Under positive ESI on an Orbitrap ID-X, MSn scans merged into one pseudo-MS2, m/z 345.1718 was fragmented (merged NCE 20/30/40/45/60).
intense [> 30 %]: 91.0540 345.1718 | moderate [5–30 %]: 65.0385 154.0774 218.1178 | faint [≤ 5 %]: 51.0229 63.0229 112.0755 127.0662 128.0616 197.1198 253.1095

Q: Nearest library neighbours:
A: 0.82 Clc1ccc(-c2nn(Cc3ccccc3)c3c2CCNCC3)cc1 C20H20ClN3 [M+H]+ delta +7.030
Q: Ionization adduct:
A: [M+H]+
Q: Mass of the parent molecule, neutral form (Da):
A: 344.1649
Q: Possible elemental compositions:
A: C18H21FN4O2 (-1.0 ppm), C17H25FO6 (+2.9 ppm), C13H24F4N4S (-3.7 ppm); 28 CHNOPSFCl formulas within 5 ppm
Q: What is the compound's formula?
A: C18H21FN4O2
Q: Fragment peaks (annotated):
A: 218.1178 C13H16NO2+; 154.0774 C7H9FN3+; 112.0755 C6H10NO+; 91.0540 C7H7+
Q: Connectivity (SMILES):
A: Cc1ncnc(N2CCN(C(=O)COCc3ccccc3)CC2)c1F
